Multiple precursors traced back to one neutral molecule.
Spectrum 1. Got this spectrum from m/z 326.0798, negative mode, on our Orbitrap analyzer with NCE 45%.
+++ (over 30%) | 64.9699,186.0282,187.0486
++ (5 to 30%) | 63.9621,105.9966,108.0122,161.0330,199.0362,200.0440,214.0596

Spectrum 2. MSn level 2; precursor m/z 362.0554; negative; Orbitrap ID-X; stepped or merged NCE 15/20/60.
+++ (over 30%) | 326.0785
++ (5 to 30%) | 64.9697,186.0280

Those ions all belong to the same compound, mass 327.0871 from 326.0798 as [M-H]-, 327.0860 from 362.0554 as [M+Cl]-.
Molecular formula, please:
C11H16F3N3O3S
Assign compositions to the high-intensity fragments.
from the [M-H]- precursor, 187.0486 C8H6F3N2-, 161.0330 C6H4F3N2-, 108.0122 C2H6NO2S-, 64.9699 HO2S-, 63.9621 O2S-
What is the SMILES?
CCNS(=O)(=O)c1ccc(C(F)(F)F)nc1NCCOC
